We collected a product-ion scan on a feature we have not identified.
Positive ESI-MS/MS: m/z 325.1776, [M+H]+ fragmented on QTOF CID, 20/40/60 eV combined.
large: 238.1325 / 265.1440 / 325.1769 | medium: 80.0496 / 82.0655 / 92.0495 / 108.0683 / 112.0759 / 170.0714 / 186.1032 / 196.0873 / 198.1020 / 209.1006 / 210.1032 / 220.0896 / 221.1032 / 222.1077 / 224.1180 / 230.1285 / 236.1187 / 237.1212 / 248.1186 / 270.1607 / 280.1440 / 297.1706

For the [M+H]+ case the neutral comes to 325.1776 - 1.0073 = 324.1703 Da.
10 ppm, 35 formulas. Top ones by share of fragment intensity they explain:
C17H20N6O +1.4 ppm, 89%
C13H25FN2O6 +2.0 ppm, 77%
C14H21FN6O2 -2.1 ppm, 80%
C9H24N8O3S +3.4 ppm, 86%
C10H25N6O4P +8.7 ppm, 85%
Of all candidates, C17H20N6O explains the product ions best (+1.4 ppm, RDBE 11).
Fragment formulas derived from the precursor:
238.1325 C15H16N3+, loss of C2H5N3O
236.1187 C15H14N3+, loss of C2H7N3O
224.1180 C14H14N3+, loss of C3H7N3O
186.1032 C11H12N3+, loss of C6H9N3O
80.0496 C5H6N+, loss of C12H15N5O
Record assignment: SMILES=N1(c2nc3c(cc2C#N)CCCC3)CC(OC)C(c2c[nH]nn2)C1; formula=C17H20N6O
